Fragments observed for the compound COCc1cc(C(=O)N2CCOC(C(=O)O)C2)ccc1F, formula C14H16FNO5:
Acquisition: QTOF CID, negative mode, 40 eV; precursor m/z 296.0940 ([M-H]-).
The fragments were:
(139.056, 100.0) = C8H8FO-
(226.090, 27.3) = C11H13FNO3-
(208.078, 14.9) = C11H11FNO2-
(238.053, 10.1) = C11H9FNO4-
(182.061, 8.4) = C12H8NO-
(183.047, 6.0)
(224.077, 5.1)
(164.052, 4.4) = C9H7FNO-
(107.029, 4.2) = C7H4F-
(224.068, 3.6)
(173.041, 3.2) = C11H6FO-
(167.050, 3.2)
(208.097, 2.3) = C11H14NO3-
(190.067, 2.0) = C11H9FNO-
